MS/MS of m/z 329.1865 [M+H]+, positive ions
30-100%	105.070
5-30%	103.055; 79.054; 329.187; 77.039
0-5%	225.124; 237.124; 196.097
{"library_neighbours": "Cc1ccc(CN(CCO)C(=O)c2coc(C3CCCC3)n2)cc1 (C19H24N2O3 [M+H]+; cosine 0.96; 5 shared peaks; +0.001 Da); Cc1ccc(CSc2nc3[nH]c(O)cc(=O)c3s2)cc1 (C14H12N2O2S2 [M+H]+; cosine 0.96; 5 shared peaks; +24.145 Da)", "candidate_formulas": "C11H26ClFN6O2 (+0.7 ppm), C10H26FN6O3P (+1.3 ppm), C19H24N2O3 (+1.6 ppm), C15H30ClFO4 (-7.4 ppm); 37 CHNOPSFCl formulas within 10 ppm", "formula": "C19H24N2O3", "smiles": "Cc1ccc(CN2CC(C(=O)N3CC(O)(C4CC4)C3)CC2=O)cc1", "instrument": "Bruker timsTOF Pro 2", "collision_energy": "20/40/60 eV combined", "ccs": "184.1"}
